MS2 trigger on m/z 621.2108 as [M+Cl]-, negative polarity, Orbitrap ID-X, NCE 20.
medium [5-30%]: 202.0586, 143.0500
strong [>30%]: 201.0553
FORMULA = C31H38O11
PRECURSOR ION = C31H38ClO11-
FRAGMENTS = 201.0553 C12H9O3-; 143.0500 C10H7O-
SMILES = C1(O)CC2OCC2(OC(C)=O)C2C(OC(=O)c3ccccc3)C3(O)CC(O)C(C)=C(C(OC(C)=O)C(=O)C12C)C3(C)C
NAME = Baccatin III
REPORTED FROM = Taxus cuspidata, Taxus baccata, Taxus wallichiana, among others
